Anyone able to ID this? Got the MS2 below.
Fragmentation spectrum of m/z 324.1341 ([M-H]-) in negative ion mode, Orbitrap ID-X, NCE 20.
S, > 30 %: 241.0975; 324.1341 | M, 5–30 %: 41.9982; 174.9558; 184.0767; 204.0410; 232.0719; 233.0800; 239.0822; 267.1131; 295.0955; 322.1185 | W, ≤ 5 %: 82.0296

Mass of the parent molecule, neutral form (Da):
325.1426
Molecular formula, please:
C18H19N3O3
What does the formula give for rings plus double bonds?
11
SMILES:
CNC(=O)c1cc(C(=O)NC2CC2)cn(Cc2ccccc2)c1=O
